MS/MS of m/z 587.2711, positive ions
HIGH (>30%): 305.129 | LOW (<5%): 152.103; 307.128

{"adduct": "[2M+Na]+", "neutral_mass": "282.1402", "formula": "C14H22N2O2S", "fragments": "305.129 C14H22N2NaO2S+", "instrument": "Bruker timsTOF Pro 2", "collision_energy": "40 eV", "ccs": "232.4"}
